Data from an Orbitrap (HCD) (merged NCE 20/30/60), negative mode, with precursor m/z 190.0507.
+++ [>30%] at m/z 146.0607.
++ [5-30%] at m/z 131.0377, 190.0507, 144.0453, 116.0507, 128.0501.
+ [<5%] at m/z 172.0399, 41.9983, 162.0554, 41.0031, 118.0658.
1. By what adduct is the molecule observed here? [M-H]-
2. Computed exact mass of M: 191.0582
3. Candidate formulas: C8H11F2NS (-0.3 ppm), C10H9NO3 (-1.4 ppm), C5H10ClN5O (+3.1 ppm)
4. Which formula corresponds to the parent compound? C10H9NO3
5. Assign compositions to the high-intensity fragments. 146.0607 C9H8NO-; 144.0453 C9H6NO-; 131.0377 C8H5NO-
6. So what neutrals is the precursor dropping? CO2 (carbon dioxide) to 146.0607, CH2O2 (formic acid (or H2O + CO)) to 144.0453
7. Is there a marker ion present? 41.9983 = cyanate
8. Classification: Organoheterocyclic compounds > Indoles and derivatives
9. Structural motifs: carboxylic acid; lactam; benzene ring
10. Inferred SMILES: C1(CC(=O)O)C(=O)Nc2ccccc21
11. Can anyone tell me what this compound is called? Oxindole-3-acetic acid
